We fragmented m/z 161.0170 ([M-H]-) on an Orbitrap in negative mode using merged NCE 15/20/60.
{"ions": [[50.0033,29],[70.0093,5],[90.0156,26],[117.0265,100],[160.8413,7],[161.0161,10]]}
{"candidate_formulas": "C5H4F2N2O2 (+1.2 ppm), C6H8FO2P (-2.0 ppm), C7H8ClFO (-3.1 ppm), C10H7Cl (+4.0 ppm)", "formula": "C5H4F2N2O2", "smiles": "O=C(O)c1ccnn1C(F)F"}
